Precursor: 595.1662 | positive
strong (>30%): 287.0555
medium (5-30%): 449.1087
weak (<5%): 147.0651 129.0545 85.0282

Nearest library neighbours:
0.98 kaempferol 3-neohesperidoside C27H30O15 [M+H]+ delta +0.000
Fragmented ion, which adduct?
[M+H]+
Anyone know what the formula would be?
C27H30O15
Which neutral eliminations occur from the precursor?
C6H10O4 (an anhydro-deoxyhexose) to 449.1087
Based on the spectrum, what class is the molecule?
Flavonoids / Flavonoid glycosides
Name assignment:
kaempferol-7-O-hexosyl(1-2)deoxyhexoside
Which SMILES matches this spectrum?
CC1OC(OC2C(Oc3cc(O)c4c(=O)c(O)c(-c5ccc(O)cc5)oc4c3)OC(CO)C(O)C2O)C(O)C(O)C1O
Instrument:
Orbitrap ID-X
Energy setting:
NCE 15
